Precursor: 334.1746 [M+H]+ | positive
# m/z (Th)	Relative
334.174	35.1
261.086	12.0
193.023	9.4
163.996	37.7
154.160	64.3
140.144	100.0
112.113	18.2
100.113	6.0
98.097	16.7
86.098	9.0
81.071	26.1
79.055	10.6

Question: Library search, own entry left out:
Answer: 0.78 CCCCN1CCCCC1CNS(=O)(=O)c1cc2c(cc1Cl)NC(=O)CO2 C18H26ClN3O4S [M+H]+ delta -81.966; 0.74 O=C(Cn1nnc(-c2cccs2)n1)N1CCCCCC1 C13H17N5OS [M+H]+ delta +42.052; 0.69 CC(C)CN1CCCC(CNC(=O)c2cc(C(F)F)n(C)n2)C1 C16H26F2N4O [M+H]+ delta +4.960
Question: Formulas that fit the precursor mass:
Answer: C8H22F3N9S (+0.7 ppm), C12H24ClN7O2 (-2.0 ppm), C15H22F3N3O2 (+2.7 ppm), C20H22F3N (-9.3 ppm); 33 CHNOPSFCl formulas within 10 ppm
Question: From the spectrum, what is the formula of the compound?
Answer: C15H22F3N3O2
Question: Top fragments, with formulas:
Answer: 261.086 C11H12F3N2O2+; 193.023 C6H4F3N2O2+; 163.996 C5HF3NO2+; 154.160 C10H20N+; 140.144 C9H18N+; 112.113 C7H14N+; 98.097 C6H12N+; 81.071 C6H9+
Question: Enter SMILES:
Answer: CCCCN1CCCCC1CNC(=O)c1ncoc1C(F)(F)F
Question: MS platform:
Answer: Bruker timsTOF Pro 2
Question: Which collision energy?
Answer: 40 eV
Question: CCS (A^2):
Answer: 172.8
